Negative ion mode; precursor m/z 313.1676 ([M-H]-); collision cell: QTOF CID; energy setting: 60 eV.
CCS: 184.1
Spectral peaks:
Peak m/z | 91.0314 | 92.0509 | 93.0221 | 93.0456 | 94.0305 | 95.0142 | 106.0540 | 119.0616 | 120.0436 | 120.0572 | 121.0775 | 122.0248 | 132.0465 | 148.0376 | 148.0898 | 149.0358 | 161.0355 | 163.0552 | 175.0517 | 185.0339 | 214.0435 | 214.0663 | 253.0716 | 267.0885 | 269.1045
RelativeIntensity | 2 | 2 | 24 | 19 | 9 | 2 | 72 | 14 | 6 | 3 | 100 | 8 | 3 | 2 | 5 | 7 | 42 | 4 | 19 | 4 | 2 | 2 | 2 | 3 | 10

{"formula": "C17H22N4O2", "smiles": "C1CC(c2ncc[nH]2)CCN1C(=O)c1cncc(OC(C)C)c1"}
